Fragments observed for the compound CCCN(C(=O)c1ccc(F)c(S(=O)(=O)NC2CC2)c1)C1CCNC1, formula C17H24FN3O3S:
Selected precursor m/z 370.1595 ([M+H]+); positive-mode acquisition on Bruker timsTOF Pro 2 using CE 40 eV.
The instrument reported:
**≤ 5 %** 163.057	143.050
**5–30 %** 130.066	222.022 [C10H8NO3S+]	186.987 [C7H4FO3S+]	122.017	342.130 [C15H21FN3O3S+]
**> 30 %** 242.029 [C10H9FNO3S+]
